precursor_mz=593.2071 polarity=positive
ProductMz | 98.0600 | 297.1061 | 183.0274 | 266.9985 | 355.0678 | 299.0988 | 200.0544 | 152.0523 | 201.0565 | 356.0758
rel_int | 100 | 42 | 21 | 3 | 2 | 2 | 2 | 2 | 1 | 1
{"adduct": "[2M+H]+", "formula": "C14H17FN2O2S", "precursor_ion": "C28H35F2N4O4S2+", "fragments": "183.0274 C9H8FOS+; 98.0600 C5H8NO+", "smiles": "CSCc1cc(C(=O)NC2CC(=O)N(C)C2)ccc1F", "instrument": "Bruker timsTOF Pro 2", "collision_energy": "40 eV", "ccs": "222.0"}
